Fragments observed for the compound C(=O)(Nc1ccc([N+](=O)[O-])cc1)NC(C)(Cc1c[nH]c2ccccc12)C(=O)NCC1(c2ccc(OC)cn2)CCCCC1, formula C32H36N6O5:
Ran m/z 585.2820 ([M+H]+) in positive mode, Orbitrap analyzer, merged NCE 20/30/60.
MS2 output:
mz,intensity,formula
122.0602,20,C7H8NO+
130.0653,6,C9H8N+
132.0809,15,C9H10N+
156.0810,11,C11H10N+
173.1076,43,C11H13N2+
184.0760,12,C12H10NO+
199.0868,8,C12H11N2O+
204.1386,100,C13H18NO+
221.1652,56,C13H21N2O+
247.1443,30,C14H19N2O2+
290.1867,15,C16H24N3O2+
421.2602,14,C25H33N4O2+
